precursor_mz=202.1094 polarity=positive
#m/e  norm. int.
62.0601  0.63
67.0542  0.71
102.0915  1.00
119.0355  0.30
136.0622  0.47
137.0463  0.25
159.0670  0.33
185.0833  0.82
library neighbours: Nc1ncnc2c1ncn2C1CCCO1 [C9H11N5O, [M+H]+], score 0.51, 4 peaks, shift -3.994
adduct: [M+H-H2O]+
neutral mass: 219.1120
candidate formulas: C7H14FN5O2 (-2.1 ppm), C10H13N5O (+3.1 ppm), C8H18N3O2P (-4.5 ppm)
formula: C10H13N5O
diagnostic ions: 136.0622 = protonated adenine
name: trans-Zeatin
smiles: CC(=CCNc1ncnc2nc[nH]c12)CO
reported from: Zea mays, Solanum lycopersicum, Arabidopsis thaliana, among others
instrument: Orbitrap ID-X
collision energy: 45% (normalized)
